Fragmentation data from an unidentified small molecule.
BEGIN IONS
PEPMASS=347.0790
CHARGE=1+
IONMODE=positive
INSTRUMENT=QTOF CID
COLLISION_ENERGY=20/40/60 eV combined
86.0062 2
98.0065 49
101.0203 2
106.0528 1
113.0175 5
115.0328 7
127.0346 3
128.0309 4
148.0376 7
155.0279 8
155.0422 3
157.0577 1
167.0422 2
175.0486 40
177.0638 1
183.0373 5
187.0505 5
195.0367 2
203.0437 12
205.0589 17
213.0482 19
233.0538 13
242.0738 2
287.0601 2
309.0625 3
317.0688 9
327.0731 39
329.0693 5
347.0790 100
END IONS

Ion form [M+H]+; neutral M computed as 347.0790 - 1.0073 = 346.0717.
Formula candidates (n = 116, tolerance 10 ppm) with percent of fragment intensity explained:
C14H17F2N2O2PS +0.2 ppm, 97%
C13H13F3N4O2S +1.7 ppm, 99%
C11H18F3N2O3PS -3.1 ppm, 97%
Fragment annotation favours C13H13F3N4O2S, with a +1.7 ppm error and RDBE of 8.
Explaining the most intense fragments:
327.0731 C13H13F2N4O2S+, loss of hydrogen fluoride (FH)
317.0688 C12H12F3N4OS+, loss of formaldehyde (CH2O)
205.0589 C8H8F3N2O+, loss of C5H6N2OS
203.0437 C8H6F3N2O+, loss of C5H8N2OS
175.0486 C7H6F3N2+, loss of C6H8N2O2S
155.0279 C6H7N2OS+, loss of C7H7F3N2O
115.0328 C4H7N2S+, loss of C9H7F3N2O2
ID: O=C(Cn1nc(C(F)(F)F)c2c1CCOC2)NCc1nccs1  FORMULA: C13H13F3N4O2S
